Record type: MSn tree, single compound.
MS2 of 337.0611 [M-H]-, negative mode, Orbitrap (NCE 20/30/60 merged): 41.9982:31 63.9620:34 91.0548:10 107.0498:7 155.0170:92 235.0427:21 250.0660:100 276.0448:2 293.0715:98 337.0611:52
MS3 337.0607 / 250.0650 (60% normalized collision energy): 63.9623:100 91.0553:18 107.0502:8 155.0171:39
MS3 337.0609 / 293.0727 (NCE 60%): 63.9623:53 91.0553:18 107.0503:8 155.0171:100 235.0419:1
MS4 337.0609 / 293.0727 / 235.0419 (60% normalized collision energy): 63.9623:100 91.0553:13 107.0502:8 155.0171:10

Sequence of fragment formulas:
C13H13N4O5S-, minus C2HNO3 gives C11H12N3O2S-
C13H13N4O5S-, minus CO2 gives C12H13N4O3S-, minus C2H4NO gives C10H9N3O2S-
Which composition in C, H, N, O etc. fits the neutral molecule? C13H14N4O5S
Structure, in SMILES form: Cc1cc(S(=O)(=O)Nc2cnn(CC(N)=O)c2)ccc1C(=O)O
